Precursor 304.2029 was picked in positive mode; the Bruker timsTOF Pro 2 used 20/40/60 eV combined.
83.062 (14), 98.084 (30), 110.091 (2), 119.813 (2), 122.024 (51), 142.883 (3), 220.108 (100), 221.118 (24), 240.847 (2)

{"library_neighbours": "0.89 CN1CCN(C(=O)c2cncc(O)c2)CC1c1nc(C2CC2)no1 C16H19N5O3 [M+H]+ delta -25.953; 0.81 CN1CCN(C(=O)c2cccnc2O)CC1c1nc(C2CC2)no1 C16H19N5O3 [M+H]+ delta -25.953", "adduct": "[M+H-H2O]+", "formula": "C17H27N3O3", "fragments": "220.108 C11H14N3O2+, 98.084 C5H10N2+", "smiles": "CCn1ccnc1C1OCCC1C(=O)N(CC(C)(C)O)C1CC1", "name": "(2R,3R)-N-cyclopropyl-2-(1-ethyl-1H-imidazol-2-yl)-N-(2-hydroxy-2-methylpropyl)oxolane-3-carboxamide"}
